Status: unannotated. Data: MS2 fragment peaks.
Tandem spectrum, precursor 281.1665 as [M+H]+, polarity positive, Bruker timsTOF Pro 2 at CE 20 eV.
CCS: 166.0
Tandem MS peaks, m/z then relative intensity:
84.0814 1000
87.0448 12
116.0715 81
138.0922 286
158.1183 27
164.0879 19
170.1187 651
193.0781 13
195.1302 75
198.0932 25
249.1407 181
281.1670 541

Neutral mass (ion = [M+H]+): 281.1665 - 1.0073 = 280.1592 Da.
12 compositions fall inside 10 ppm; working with C15H21FN2O2 (+1.8 ppm; RDBE 6).
Main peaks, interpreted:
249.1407 C14H18FN2O+, loss of methanol (CH4O)
195.1302 C11H16FN2+, loss of C4H6O2
170.1187 C9H16NO2+, loss of C6H6FN
116.0715 C5H10NO2+, loss of C10H12FN
84.0814 C5H10N+, loss of C10H12FNO2; tetrahydropyridinium (piperidine type)
Each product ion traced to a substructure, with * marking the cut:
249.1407 *CCC(=O)N1CCC(Nc2ccccc2F)CC1
195.1302 *N1CCC(Nc2ccccc2F)CC1
170.1187 *C1CCN(C(=O)CCOC)CC1
84.0814 *C1CCN(*)CC1
Annotated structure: 1-{4-[(2-fluorophenyl)amino]piperidin-1-yl}-3-methoxypropan-1-one (C15H21FN2O2), COCCC(=O)N1CCC(Nc2ccccc2F)CC1
Be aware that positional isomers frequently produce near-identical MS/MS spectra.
